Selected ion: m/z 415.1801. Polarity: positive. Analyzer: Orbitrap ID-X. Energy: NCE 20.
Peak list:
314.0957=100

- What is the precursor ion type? [M+H]+
- Which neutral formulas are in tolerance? C21H26N4O3S (+0.6 ppm), C17H29ClF2N2O5 (-1.2 ppm), C20H28ClFN2O4 (+1.6 ppm), C26H23FN2O2 (-3.7 ppm); 70 CHNOPSFCl formulas within 5 ppm
- Formula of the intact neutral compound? C21H26N4O3S
- What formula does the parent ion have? C21H27N4O3S+
- Key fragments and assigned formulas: 314.0957 C16H16N3O2S+
- Compound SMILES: c1(Cn2c3c(c(SCC(=O)NCC4CCCO4)nc2=O)CCCC3)ccncc1
